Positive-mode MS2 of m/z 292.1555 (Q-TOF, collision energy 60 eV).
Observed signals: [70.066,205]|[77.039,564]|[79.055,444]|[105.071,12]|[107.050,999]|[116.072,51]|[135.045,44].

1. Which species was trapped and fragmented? [M+H]+
2. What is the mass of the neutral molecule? 291.1471
3. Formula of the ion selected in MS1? C16H22NO4+
4. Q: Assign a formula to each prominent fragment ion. 116.072 C5H10NO2+, 107.050 C7H7O+, 79.055 C6H7+, 77.039 C6H5+, 70.066 C4H8N+
5. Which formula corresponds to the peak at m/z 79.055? C6H7+
6. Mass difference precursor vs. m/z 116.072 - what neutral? C11H12O2
7. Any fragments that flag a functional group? 77.039 = phenyl; 70.066 = pyrrolinium (proline/pyrrolidine immonium)
8. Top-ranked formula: C16H21NO4
9. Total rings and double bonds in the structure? 7
10. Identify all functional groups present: carboxylic acid, amide, benzene ring, pyrrolidine
11. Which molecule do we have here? (2R)-1-{2-[2-(propan-2-yloxy)phenyl]acetyl}pyrrolidine-2-carboxylic acid
12. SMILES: CC(C)Oc1ccccc1CC(=O)N1CCCC1C(=O)O
